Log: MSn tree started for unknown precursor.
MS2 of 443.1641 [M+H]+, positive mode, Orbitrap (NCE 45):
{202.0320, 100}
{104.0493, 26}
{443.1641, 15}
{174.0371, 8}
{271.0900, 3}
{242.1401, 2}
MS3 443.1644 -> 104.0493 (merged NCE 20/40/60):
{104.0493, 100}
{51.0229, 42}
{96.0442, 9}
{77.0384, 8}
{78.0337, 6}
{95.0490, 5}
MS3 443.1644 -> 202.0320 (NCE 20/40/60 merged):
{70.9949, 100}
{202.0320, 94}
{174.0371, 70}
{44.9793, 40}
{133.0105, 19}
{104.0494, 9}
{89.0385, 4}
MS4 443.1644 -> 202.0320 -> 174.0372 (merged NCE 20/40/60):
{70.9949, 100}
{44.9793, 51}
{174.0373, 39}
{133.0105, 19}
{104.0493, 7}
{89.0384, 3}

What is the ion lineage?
C24H23N6OS+ -(C13H15N5)-> C11H8NOS+ -(CO)-> C10H8NS+
Q: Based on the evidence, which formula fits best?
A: C24H22N6OS
Q: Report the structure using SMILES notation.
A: Cc1nc(-c2ccccc2)sc1C(=O)N1CCN(c2ccc(-c3ccncc3)nn2)CC1
